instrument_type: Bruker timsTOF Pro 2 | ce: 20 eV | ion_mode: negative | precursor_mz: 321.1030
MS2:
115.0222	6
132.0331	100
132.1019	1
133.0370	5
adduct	[M-H]-
formula	C14H18N4O3S
fragments	115.0222 C5H7OS-
groups	ester; phenol; thioether; benzene ring
smiles	CCOC(=O)CCC(C)Sc1nnnn1-c1ccc(O)cc1
